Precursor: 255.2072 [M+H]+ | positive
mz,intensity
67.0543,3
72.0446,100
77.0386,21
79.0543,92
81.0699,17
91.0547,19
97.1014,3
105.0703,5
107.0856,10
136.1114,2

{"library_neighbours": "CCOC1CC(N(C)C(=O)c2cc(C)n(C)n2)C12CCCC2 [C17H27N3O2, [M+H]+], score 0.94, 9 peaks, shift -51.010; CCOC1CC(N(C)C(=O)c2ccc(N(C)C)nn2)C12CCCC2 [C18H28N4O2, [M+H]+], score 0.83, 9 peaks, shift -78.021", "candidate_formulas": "C14H26N2O2 (+1.9 ppm), C7H23FN8O (+8.0 ppm)", "formula": "C14H26N2O2", "fragments": "107.0856 C8H11+; 105.0703 C8H9+; 91.0547 C7H7+; 81.0699 C6H9+; 79.0543 C6H7+; 77.0386 C6H5+; 72.0446 C3H6NO+", "name": "1-{3-ethoxyspiro[3.4]octan-1-yl}-1,3,3-trimethylurea", "smiles": "CCOC1CC(N(C)C(=O)N(C)C)C12CCCC2", "instrument": "Bruker timsTOF Pro 2", "collision_energy": "40 eV", "ccs": "157.6"}
